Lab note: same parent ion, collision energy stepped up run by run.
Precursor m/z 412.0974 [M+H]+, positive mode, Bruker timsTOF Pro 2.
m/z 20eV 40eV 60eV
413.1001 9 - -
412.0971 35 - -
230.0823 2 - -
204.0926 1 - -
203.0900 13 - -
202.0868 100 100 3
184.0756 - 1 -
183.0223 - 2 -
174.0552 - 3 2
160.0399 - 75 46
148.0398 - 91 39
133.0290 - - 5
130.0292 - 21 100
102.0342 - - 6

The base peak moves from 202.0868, C12H12NO2+, at the lowest energy to 130.0292, C8H4NO+, at the highest.
Q: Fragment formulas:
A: 202.0868 C12H12NO2+; 160.0399 C9H6NO2+; 148.0398 C8H6NO2+; 130.0292 C8H4NO+
Q: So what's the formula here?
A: C20H17N3O5S
Q: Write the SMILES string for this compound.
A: N1(C(C(=O)OCc2cc(=O)n3ccsc3n2)C(C)C)C(=O)c2ccccc2C1=O
